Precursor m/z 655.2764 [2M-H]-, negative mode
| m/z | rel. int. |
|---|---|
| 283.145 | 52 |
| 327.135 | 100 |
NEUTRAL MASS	328.1423
FORMULA	C18H20N2O4
FRAGMENTS	327.135 C18H19N2O4-, 283.145 C17H19N2O2-
SMILES	Cc1cc(CC(=O)N2CCC(C(=O)O)(c3ccccc3)CC2)no1
NAME	1-[2-(5-methyl-1,2-oxazol-3-yl)acetyl]-4-phenylpiperidine-4-carboxylic acid
INSTRUMENT	Bruker timsTOF Pro 2
COLLISION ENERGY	20 eV
CCS	255.7
